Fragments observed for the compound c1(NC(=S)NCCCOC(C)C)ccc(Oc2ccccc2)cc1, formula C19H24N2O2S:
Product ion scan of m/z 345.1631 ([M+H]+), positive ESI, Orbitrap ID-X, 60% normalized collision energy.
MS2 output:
285.1056:5[C16H17N2OS+] 228.0478:12[C13H10NOS+] 211.0864:6 191.0636:9[C10H11N2S+] 186.0913:9[C12H12NO+] 185.0834:9[C12H11NO+] 184.0756:5[C12H10NO+] 149.0594:4 141.0697:7[C11H9+] 135.0136:13[C7H5NS+] 100.0214:5[C4H6NS+] 93.0572:15[C6H7N+] 90.0370:82[C3H8NS+] 76.0756:32[C3H10NO+] 75.0261:5 73.0105:10[C3H5S+] 71.9901:9[C2H2NS+] 62.0058:8[CH4NS+] 59.0491:5[C3H7O+] 58.0651:100[C3H8N+]
